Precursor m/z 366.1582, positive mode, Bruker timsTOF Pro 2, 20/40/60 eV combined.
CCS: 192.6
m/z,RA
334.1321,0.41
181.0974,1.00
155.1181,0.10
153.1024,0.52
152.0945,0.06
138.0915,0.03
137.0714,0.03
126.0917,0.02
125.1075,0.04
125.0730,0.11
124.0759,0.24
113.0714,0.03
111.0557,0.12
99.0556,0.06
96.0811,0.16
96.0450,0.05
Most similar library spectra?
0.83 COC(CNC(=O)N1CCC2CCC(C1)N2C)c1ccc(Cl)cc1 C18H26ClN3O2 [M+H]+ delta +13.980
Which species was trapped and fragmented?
[M+H]+
Monoisotopic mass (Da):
365.1506
Candidate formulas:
C18H24ClN3O3 (+0.8 ppm), C16H26ClF2N3S (+1.4 ppm), C14H28N3O4PS (-7.9 ppm); 71 CHNOPSFCl formulas within 10 ppm
Empirical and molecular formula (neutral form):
C18H24ClN3O3
Annotated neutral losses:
CH4O (methanol) to 334.1321
What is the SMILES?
COC(CNC(=O)N1CCCC2C(=O)N(C)CC21)c1ccc(Cl)cc1
